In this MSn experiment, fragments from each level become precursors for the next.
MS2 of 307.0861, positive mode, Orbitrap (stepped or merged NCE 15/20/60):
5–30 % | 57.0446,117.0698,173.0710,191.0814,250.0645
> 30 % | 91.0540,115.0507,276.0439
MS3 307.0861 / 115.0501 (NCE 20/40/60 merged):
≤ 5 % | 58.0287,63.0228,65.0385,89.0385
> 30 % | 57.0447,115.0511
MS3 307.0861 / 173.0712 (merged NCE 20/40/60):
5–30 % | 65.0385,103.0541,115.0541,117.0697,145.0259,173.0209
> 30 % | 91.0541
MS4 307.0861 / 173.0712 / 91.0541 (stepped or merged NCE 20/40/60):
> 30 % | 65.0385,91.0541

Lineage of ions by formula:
C13H15N4O3S+, minus C9H8N2OS gives C4H7N2O2+
1. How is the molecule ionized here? [M+H]+
2. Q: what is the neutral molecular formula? C13H14N4O3S
3. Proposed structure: C(=O)(NC)NC(=O)CSc1nnc(Cc2ccccc2)o1
